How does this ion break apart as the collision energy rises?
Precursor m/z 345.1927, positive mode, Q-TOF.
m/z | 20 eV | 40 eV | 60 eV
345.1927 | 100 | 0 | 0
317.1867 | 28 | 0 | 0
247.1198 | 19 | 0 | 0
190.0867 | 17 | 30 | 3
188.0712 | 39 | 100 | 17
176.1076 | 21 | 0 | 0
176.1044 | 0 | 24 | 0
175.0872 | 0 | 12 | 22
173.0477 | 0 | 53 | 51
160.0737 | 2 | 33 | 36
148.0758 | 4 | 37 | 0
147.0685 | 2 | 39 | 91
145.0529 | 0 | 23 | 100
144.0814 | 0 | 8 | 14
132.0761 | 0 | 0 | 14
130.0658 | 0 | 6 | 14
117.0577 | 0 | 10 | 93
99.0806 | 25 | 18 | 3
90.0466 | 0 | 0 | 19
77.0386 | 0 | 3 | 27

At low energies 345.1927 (C18H25N4O3+) dominates the spectrum; 145.0529 (C7H5N4+) does so at high energies.
adduct	[M+H]+
formula	C18H24N4O3
smiles	N(C)(C(=O)c1nnn(-c2ccc(OC)cc2)c1C)C(C)C1CCCO1
name	1-(4-methoxyphenyl)-N,5-dimethyl-N-[1-(oxolan-2-yl)ethyl]-1H-1,2,3-triazole-4-carboxamide
